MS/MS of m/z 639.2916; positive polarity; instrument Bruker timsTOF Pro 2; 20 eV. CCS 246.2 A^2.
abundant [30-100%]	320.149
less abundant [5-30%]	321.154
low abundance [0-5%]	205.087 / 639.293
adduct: [2M+H]+
neutral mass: 319.1420
formula: C17H21NO5
smiles: O=C(O)C1CCCN1C(=O)c1cccc(OCC2CCCO2)c1
